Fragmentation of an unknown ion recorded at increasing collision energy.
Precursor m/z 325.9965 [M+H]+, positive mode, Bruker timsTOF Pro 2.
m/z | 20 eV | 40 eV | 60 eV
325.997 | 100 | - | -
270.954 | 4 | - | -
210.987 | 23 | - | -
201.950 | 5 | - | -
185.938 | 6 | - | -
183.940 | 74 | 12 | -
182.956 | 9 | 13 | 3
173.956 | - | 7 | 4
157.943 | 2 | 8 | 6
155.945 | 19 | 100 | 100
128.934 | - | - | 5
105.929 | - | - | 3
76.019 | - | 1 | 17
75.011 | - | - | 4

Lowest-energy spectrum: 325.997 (C12H13BrN3OS+) on top. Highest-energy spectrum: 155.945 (C5H3BrN+) on top.
For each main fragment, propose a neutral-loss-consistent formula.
210.987 C8H8BrN2+; 183.940 C6H3BrNO+; 182.956 C6H4BrN2+; 155.945 C5H3BrN+; 76.019 C5H2N+
What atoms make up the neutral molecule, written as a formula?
C12H12BrN3OS
Structure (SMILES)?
c1(C(=O)N(CC)c2nc(C)cs2)ccc(Br)cn1
What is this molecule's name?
5-bromo-N-ethyl-N-(4-methyl-1,3-thiazol-2-yl)pyridine-2-carboxamide
